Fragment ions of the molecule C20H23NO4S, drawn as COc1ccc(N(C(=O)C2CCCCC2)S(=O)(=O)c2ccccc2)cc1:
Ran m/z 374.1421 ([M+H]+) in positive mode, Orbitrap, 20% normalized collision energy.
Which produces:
[83.0856] 42
[122.0603] 30
[123.0681] 357
[198.0920] 26
[232.1342] 54
[233.1422] 1000
[374.1438] 94
